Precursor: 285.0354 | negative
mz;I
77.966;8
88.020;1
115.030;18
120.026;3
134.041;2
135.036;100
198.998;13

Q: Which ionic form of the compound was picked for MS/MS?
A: [M-H]-
Q: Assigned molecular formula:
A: C11H11FN2O4S
Q: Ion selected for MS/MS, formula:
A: C11H10FN2O4S-
Q: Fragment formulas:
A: 198.998 C7H4FN2O2S-; 77.966 NO2S-
Q: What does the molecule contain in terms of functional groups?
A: carboxylic acid; nitrile; sulfonamide; benzene ring; aryl fluoride
Q: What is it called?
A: (3R)-3-(2-cyano-3-fluorobenzenesulfonamido)butanoic acid
Q: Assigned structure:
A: C(=O)(O)CC(C)NS(=O)(=O)c1cccc(F)c1C#N
Q: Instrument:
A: Bruker timsTOF Pro 2
Q: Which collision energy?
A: 40 eV
Q: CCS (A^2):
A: 155.5
